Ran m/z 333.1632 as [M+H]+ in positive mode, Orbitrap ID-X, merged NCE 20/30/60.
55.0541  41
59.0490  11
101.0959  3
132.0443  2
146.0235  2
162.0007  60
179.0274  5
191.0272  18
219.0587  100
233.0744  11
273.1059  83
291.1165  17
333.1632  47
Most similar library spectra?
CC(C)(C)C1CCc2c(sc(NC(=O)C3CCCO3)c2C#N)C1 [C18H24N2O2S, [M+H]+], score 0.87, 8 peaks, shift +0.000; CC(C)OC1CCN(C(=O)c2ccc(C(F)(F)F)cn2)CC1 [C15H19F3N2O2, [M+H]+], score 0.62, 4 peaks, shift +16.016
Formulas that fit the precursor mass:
C18H24N2O2S (+0.2 ppm), C26H20 (-1.7 ppm), C13H24F4N2OS (+4.1 ppm), C9H25ClN6O5 (-4.7 ppm); 28 CHNOPSFCl formulas within 5 ppm
MolecularFormula:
C18H24N2O2S
Major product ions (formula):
273.1059 C15H17N2OS+; 219.0587 C11H11N2OS+; 162.0007 C8H4NOS+
Assigned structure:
O(CCCn1c(SCC2CC2)nc2ccccc2c1=O)C(C)C
